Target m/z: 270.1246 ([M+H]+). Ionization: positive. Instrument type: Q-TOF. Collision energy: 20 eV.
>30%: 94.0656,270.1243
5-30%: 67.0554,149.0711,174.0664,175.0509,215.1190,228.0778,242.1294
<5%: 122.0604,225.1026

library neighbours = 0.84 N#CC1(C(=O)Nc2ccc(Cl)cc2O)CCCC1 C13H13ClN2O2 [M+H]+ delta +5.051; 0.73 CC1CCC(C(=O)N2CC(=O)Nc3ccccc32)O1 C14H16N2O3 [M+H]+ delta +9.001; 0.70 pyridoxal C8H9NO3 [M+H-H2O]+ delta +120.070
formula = C15H15N3O2
fragments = 242.1294 C14H16N3O+; 228.0778 C12H10N3O2+; 215.1190 C13H15N2O+; 175.0509 C9H7N2O2+; 94.0656 C6H8N+
groups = methoxy; nitrile; benzene ring
smiles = COc1cccc(-c2noc(C3(C#N)CCCC3)n2)c1
name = 1-[3-(3-methoxyphenyl)-1,2,4-oxadiazol-5-yl]cyclopentane-1-carbonitrile
